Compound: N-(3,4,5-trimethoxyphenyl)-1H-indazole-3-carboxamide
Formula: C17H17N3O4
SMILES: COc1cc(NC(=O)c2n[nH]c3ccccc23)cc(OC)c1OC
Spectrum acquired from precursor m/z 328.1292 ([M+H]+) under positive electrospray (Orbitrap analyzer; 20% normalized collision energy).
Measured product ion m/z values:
[145.0395,100%] "C8H5N2O+"
[163.0500,74%]
[184.0967,22%] "C9H14NO3+"
[210.0760,2%] "C10H12NO4+"
[328.1287,35%] "C17H18N3O4+"
